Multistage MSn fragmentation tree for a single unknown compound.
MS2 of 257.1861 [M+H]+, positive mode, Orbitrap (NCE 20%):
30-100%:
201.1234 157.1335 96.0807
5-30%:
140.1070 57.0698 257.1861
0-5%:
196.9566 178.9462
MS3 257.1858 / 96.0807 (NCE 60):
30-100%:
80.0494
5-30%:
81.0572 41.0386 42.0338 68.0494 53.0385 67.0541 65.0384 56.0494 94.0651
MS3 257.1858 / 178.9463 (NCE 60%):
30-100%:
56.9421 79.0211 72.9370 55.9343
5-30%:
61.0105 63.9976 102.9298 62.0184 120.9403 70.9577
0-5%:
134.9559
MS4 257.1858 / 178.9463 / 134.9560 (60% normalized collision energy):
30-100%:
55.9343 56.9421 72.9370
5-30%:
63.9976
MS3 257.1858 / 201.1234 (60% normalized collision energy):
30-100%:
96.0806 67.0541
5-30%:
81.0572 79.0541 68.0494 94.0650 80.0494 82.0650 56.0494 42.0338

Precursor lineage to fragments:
C13H25N2O3+, minus C7H15NO3 gives C6H10N+
C13H25N2O3+, minus C4H8 gives C9H17N2O3+
What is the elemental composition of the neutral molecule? C13H24N2O3
Predicted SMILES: CC(C)(C)OC(=O)N1CCC2(CC1)CNCCO2
